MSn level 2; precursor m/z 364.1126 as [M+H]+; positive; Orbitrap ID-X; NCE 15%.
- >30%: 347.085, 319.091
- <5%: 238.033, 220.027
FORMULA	C17H18FN3O3S
SMILES	CC1OCCN(C(=O)c2csc(Cc3ccccc3F)n2)C1C(N)=O
